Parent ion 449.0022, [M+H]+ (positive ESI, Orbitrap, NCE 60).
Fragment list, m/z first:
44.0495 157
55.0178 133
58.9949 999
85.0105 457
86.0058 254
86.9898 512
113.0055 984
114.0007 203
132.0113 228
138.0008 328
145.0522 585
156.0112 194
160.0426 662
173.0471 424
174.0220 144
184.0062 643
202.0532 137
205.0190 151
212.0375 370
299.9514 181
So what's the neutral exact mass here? 447.9954. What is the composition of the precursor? C15H18IN2O4S+. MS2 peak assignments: 160.0426 C6H10NO2S+, 113.0055 C5H5OS+, 58.9949 C2H3S+. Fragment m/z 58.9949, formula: C2H3S+. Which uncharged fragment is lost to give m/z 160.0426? C9H8INO2. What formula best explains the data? C15H17IN2O4S. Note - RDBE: 8. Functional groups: ester, imide, primary amine, thioether, benzene ring. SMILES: CCOC(=O)C(N)CSC1CC(=O)N(c2ccc(I)cc2)C1=O. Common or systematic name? ethyl S-[1-(4-iodophenyl)-2,5-dioxopyrrolidin-3-yl]cysteinate.
